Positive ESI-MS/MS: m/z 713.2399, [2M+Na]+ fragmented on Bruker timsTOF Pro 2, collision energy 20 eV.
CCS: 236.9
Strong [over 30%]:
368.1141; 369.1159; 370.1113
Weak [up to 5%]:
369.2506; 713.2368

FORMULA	C18H20ClN3O2
